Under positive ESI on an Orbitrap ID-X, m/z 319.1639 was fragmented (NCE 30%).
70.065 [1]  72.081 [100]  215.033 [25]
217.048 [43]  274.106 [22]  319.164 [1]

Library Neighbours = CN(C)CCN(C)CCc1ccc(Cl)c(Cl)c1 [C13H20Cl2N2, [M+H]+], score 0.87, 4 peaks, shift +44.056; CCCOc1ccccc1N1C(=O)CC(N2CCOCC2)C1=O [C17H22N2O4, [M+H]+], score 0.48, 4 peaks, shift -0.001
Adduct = [M+H]+
Neutral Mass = 318.1566
Formula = C18H23FN2S
Fragments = 274.106 C16H17FNS+, 217.048 C13H10FS+, 215.033 C13H8FS+, 72.081 C4H10N+
Neutral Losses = C2H7N (dimethylamine or ethylamine) to 274.106
Smiles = CN(C)CCN(C)Cc1ccccc1Sc1ccccc1F
